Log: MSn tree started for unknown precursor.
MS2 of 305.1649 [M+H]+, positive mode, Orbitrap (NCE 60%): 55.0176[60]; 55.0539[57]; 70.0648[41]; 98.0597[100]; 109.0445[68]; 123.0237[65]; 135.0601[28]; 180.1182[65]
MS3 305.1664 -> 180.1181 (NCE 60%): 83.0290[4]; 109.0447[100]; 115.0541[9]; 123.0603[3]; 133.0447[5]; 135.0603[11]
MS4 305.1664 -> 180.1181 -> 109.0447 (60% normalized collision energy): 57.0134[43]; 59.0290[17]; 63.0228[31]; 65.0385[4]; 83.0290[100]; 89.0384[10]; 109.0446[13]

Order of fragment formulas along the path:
C17H22FN2O2+ -(C6H7NO2)-> C11H15FN+ -(C4H9N)-> C7H6F+
Formula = C17H21FN2O2
Name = 4-{3-[(4-fluorophenyl)methyl]pyrrolidine-1-carbonyl}piperidin-2-one
Smiles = C1(=O)CC(C(=O)N2CCC(Cc3ccc(F)cc3)C2)CCN1
